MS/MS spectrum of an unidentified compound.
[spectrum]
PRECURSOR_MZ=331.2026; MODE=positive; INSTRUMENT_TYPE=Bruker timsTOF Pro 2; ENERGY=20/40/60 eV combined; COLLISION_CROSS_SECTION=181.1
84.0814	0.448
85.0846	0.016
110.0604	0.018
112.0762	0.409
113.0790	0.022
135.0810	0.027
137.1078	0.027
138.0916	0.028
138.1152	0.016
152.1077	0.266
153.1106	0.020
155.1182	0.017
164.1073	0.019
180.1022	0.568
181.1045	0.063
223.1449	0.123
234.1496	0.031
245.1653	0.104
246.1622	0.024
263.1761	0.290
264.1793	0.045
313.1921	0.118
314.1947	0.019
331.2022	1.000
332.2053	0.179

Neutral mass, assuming [M+H]+: 331.2026 - 1.0073 = 330.1953 Da.
With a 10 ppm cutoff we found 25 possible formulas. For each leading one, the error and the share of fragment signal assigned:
C12H26N8OS +0.9 ppm, 86%
C19H26N2O3 +3.0 ppm, 87%
C14H27ClN6O +5.6 ppm, 87%
C13H27N6O2P +6.1 ppm, 88%
C12H23FN8O2 +7.6 ppm, 88%
Tied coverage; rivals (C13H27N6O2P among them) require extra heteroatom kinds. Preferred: C19H26N2O3, +3.0 ppm, RDBE 8.
Main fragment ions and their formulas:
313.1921 C19H25N2O2+, loss of water (H2O)
263.1761 C15H23N2O2+, loss of C4H4O
245.1653 C15H21N2O+, loss of C4H6O2
234.1496 C14H20NO2+, loss of C5H7NO
223.1449 C12H19N2O2+, loss of C7H8O
180.1022 C10H14NO2+, loss of C9H13NO
152.1077 C9H14NO+, loss of C10H13NO2
112.0762 C6H10NO+, loss of C13H17NO2
84.0814 C5H10N+, loss of C14H17NO3; tetrahydropyridinium (piperidine type)
Bond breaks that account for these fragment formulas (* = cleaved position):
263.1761 *N1CCCC(C(=O)NCCOc2ccc(C)cc2)C1
223.1449 *CCNC(=O)C1CCCN(C(=O)C2CC2)C1
180.1022 *C(=O)C1CCCN(C(=O)C2CC2)C1
152.1077 *C1CCCN(C(=O)C2CC2)C1
Solution: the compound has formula C19H26N2O3 and SMILES Cc1ccc(OCCNC(=O)C2CCCN(C(=O)C3CC3)C2)cc1.
